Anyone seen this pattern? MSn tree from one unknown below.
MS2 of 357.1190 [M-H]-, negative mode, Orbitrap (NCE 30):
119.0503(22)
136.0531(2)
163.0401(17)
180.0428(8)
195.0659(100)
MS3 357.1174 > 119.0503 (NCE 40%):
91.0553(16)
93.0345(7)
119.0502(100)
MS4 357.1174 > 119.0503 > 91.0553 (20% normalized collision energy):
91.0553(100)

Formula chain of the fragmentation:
C16H21O9- -(C8H14O8)-> C8H7O- -(CO)-> C7H7-
{"formula": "C16H22O9", "smiles": "COc1c(CCC(=O)O)cccc1OC1OC(CO)C(O)C(O)C1O"}
